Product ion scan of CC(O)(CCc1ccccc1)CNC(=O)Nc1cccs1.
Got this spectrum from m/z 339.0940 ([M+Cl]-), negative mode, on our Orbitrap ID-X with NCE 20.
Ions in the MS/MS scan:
(204.1019 100) (303.1160 64)[C16H19N2O2S-] (339.0935 8) (41.9980 7)[CNO-]
